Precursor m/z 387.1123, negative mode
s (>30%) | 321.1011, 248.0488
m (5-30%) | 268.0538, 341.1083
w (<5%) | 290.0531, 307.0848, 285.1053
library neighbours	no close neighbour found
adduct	[M+HCOO]-
candidate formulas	C16H20ClFN2O3 (-1.6 ppm), C15H17F3N4S (+4.4 ppm), C25H14N2 (-4.7 ppm), C15H25Cl2FO3 (-7.0 ppm), C12H24ClFN4S2 (+7.6 ppm); 74 CHNOPSFCl formulas within 10 ppm
formula	C16H20ClFN2O3
fragments	341.1083 C16H19ClFN2O3-, 321.1011 C16H18ClN2O3-, 248.0488 C13H11ClNO2-
smiles	CNC(=O)CC1(O)CCCN(C(=O)c2ccc(C)c(Cl)c2F)C1
instrument	Bruker timsTOF Pro 2
collision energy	20 eV
ccs	184.5
